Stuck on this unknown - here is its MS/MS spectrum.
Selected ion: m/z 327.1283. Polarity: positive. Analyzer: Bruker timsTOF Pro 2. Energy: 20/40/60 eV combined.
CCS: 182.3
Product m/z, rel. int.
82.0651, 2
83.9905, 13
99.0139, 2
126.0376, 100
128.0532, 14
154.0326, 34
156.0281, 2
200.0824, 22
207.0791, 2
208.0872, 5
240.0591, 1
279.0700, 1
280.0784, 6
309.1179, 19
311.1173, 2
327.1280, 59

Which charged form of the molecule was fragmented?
[M+H]+
Uncharged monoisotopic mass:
326.1201
What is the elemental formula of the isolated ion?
C17H19N4OS+
Which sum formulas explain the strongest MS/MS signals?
200.0824 C11H10N3O+; 154.0326 C7H8NOS+; 126.0376 C6H8NS+
Suggest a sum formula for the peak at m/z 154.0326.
C7H8NOS+
What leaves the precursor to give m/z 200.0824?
C6H9NS
What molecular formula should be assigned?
C17H18N4OS
What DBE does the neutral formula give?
11
Which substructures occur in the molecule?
amide; benzene ring; imidazole; thiazole
SMILES:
CCCc1ncc(C(=O)Nc2ccccc2-c2nc(C)c[nH]2)s1
Chemical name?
N-[2-(4-methyl-1H-imidazol-2-yl)phenyl]-2-propyl-1,3-thiazole-5-carboxamide
